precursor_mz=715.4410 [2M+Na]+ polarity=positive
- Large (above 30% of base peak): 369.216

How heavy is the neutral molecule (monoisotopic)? 346.2256
Best-fit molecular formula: C20H30N2O3
Elemental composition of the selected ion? C40H60N4NaO6+
Peak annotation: 369.216 C20H30N2NaO3+
MS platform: Bruker timsTOF Pro 2
CE: 20 eV
Collision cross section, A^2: 284.6
